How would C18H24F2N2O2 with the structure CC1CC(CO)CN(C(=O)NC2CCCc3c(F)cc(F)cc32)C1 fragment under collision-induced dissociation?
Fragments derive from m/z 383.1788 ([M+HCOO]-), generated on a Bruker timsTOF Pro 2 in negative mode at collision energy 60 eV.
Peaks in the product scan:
# <5%
128.107 [C7H14NO-]	180.063 [C10H8F2N-]	208.060
# 5-30%
126.092 [C7H12NO-]	158.039	180.027 [C9H4F2NO-]
# >30%
127.037 [C7H5F2-]	160.057 [C10H7FN-]
Collision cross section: 189.0
